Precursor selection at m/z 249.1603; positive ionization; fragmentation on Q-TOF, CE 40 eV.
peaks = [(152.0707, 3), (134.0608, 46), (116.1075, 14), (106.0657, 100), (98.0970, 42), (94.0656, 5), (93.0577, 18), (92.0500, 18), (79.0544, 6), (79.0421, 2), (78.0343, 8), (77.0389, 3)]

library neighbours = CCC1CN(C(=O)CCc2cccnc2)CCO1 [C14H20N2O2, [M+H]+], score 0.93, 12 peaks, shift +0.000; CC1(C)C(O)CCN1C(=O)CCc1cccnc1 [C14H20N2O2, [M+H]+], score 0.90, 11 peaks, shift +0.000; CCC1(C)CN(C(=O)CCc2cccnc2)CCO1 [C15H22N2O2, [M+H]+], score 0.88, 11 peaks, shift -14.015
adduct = [M+H]+
formula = C14H20N2O2
smiles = CC1CN(C(=O)CCc2cccnc2)CC(C)O1
